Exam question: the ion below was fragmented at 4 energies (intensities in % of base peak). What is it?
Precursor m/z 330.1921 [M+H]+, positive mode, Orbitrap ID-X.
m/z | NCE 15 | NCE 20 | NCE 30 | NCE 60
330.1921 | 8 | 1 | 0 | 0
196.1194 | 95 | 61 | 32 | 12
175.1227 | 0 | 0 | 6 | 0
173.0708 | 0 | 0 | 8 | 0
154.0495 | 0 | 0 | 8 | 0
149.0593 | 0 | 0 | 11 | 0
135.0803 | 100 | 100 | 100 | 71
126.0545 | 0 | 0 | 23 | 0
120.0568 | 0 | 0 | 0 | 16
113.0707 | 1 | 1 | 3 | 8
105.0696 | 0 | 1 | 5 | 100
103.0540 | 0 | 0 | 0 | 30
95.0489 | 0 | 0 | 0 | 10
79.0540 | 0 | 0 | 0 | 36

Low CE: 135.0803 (C9H11O+) most intense. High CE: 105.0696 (C8H9+) most intense.
1. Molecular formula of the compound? C17H23N5O2
2. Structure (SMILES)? C(C)(c1cccc(OC)c1)N1CCN(C(=O)c2cnnn2C)CC1
